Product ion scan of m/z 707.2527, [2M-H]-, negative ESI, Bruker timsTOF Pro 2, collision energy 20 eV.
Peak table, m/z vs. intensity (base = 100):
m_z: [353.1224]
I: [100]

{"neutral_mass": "354.1304", "formula": "C16H17F3N4O2", "precursor_ion": "C32H33F6N8O4-"}
